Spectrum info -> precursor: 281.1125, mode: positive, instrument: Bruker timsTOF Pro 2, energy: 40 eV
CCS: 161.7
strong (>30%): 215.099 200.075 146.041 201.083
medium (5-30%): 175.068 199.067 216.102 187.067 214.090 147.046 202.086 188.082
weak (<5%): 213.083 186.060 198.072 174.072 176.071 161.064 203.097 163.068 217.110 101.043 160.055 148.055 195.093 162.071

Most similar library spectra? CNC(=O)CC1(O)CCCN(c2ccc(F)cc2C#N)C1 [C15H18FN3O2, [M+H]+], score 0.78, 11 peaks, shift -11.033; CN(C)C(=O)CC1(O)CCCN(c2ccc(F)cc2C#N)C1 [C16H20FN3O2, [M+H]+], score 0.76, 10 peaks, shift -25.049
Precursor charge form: [M+H]+
Which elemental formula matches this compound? C14H17FN2OS
Parent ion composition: C14H18FN2OS+
Which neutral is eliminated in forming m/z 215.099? CH6OS
Rings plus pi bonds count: 7
Q: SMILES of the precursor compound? C(Nc1ccc2ccc(F)cc2n1)C(C)(O)CSC
What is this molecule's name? 1-[(7-fluoroquinolin-2-yl)amino]-2-methyl-3-(methylsulfanyl)propan-2-ol
